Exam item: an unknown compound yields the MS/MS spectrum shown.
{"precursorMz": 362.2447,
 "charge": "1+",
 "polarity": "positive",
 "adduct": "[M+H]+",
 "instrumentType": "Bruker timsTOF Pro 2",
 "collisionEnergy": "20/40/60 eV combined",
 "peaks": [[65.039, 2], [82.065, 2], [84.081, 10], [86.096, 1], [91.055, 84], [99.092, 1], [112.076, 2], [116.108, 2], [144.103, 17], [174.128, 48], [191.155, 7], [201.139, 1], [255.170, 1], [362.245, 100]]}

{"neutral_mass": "361.2365", "precursor_ion": "C20H32N3O3+", "fragments": "191.155 C12H19N2+, 174.128 C12H16N+, 144.103 C7H14NO2+, 91.055 C7H7+, 84.081 C5H10N+", "diagnostic_ions": "91.055 = benzyl/tropylium; 84.081 = tetrahydropyridinium (piperidine type)", "formula": "C20H31N3O3", "rdbe": "7", "groups": "amide, methoxy, tertiary amine, benzene ring, piperidine", "smiles": "COCC(=O)NC(C(=O)NC1CCCN(Cc2ccccc2)C1)C(C)C"}
